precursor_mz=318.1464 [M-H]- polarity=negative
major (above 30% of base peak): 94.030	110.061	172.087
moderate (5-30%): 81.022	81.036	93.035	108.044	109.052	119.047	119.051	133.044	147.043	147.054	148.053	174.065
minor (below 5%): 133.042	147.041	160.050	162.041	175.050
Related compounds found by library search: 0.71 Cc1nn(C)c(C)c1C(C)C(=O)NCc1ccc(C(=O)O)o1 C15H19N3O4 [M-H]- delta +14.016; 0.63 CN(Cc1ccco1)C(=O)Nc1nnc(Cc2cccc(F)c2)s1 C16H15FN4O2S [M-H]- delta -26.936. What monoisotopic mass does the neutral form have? 319.1532. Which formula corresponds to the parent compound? C16H21N3O4. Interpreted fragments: 110.061 C6H8NO-; 94.030 C5H4NO-; 93.035 C6H5O-. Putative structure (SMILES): CCCn1nc(C)c(C(=O)NCc2cc(C(=O)O)c(C)o2)c1C. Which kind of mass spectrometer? Bruker timsTOF Pro 2. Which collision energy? 60 eV. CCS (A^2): 190.3.
